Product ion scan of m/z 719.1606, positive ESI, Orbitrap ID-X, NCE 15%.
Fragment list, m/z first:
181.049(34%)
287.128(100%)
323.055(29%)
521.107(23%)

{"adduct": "[M+H]+", "precursor_ion": "C36H31O16+", "fragments": "521.107 C27H21O11+, 323.055 C18H11O6+, 181.049 C9H9O4+", "formula": "C36H30O16", "rdbe": "22", "groups": "carboxylic acid; ester; phenol; benzene ring", "smiles": "O=C(C=Cc1ccc(O)c2c1C(C(=O)OC(Cc1ccc(O)c(O)c1)C(=O)O)C(c1ccc(O)c(O)c1)O2)OC(Cc1ccc(O)c(O)c1)C(=O)O", "name": "Salvianolic acid B"}
